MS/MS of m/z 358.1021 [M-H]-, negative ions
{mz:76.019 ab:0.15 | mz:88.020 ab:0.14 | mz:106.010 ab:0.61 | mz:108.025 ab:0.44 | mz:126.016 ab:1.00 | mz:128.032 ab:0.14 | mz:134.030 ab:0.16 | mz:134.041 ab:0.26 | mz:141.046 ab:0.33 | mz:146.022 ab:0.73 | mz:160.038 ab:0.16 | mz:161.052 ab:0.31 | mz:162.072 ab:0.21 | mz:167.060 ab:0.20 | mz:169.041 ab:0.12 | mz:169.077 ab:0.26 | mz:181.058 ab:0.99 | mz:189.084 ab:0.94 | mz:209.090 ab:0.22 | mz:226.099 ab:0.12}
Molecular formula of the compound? C15H16F3N3O4. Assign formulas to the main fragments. 226.099 C13H12N3O-, 146.022 C6H3F3N-, 128.032 C6H4F2N-, 126.016 C6H2F2N-, 108.025 C6H3FN-, 106.010 C6HFN-, 76.019 C5H2N-. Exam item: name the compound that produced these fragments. (2S,5S)-5-(methylcarbamoyl)-1-[5-(trifluoromethyl)pyridine-2-carbonyl]piperidine-2-carboxylic acid. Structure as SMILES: FC(F)(F)c1ccc(C(=O)N2CC(C(=O)NC)CCC2C(=O)O)nc1. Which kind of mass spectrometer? Bruker timsTOF Pro 2. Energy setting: 60 eV. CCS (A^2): 176.9.
